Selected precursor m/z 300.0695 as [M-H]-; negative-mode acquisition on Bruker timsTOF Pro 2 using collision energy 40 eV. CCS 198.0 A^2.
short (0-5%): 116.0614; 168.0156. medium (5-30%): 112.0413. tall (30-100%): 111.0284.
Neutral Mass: 301.0773
Formula: C16H15NO3S
Fragments: 111.0284 C6H7S-
Rdbe: 10
Groups: carboxylic acid; amide; benzene ring; thiophene
Smiles: Cc1sc(C)cc1C(=O)N1CC(C(=O)O)c2ccccc21
